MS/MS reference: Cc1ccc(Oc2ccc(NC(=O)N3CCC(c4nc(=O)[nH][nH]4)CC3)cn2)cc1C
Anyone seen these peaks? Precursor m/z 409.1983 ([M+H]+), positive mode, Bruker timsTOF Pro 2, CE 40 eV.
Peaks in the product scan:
strong (>30%):
241.098
medium (5-30%):
152.083; 169.109; 195.089; 215.119
weak (<5%):
105.070
